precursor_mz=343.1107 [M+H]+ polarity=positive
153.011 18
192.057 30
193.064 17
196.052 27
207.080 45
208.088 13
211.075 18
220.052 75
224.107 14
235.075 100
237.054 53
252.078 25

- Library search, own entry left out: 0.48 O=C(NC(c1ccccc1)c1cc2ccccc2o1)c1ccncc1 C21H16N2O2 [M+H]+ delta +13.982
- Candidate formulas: C10H22N4O5S2 (+0.8 ppm), C18H18N2O3S (-1.1 ppm), C11H12F6N6 (+1.9 ppm), C20H19ClO3 (+3.4 ppm); 44 CHNOPSFCl formulas within 5 ppm
- Best-fit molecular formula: C18H18N2O3S
- MS2 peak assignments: 252.078 C16H12O3+; 235.075 C16H11O2+; 224.107 C15H14NO+; 207.080 C15H11O+; 153.011 C6H5N2OS+
- Which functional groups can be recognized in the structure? ester, methoxy, benzene ring
- Putative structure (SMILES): COC(=O)C1=C(C)NC(=S)NC1c1ccc(OC)c2ccccc12
- State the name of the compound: methyl 4-(4-methoxy-1-naphthyl)-6-methyl-2-thioxo-1,2,3,4-tetrahydro-5-pyrimidinecarboxylate
- Instrument: Orbitrap ID-X
- Collision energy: NCE 60%
